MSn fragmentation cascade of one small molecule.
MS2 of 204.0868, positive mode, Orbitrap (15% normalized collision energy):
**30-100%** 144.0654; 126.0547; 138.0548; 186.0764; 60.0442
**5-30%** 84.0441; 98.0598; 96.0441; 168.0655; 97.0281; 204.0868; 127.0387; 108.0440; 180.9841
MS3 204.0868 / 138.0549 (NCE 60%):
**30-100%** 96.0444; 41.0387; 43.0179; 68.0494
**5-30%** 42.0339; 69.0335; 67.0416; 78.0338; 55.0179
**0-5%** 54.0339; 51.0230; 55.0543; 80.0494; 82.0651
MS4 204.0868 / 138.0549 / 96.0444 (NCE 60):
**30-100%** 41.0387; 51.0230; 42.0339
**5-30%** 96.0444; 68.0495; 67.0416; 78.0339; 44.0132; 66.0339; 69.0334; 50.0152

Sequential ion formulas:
C8H14NO5+, minus CH6O3 gives C7H8NO2+, minus C2H2O gives C5H6NO+
adduct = [M+H-H2O]+
formula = C8H15NO6
class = Organooxygen compounds / Carbohydrates and carbohydrate conjugates
np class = Carbohydrates / Aminosugars and aminoglycosides
smiles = CC(=O)NC1C(O)OC(CO)C(O)C1O
